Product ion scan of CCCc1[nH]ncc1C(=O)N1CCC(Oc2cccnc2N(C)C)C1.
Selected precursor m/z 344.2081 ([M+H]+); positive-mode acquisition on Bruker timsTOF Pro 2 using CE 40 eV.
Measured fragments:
# m/z	rel. int.	assignment
81.046	2	C4H5N2+
96.046	3	C5H6NO+
109.041	6	C5H5N2O+
109.077	4	C6H9N2+
119.061	9	C7H7N2+
124.064	12
137.072	100	C7H9N2O+
139.088	67	C7H11N2O+
206.129	4	C11H16N3O+
208.145	17	C11H18N3O+
Collision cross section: 179.0
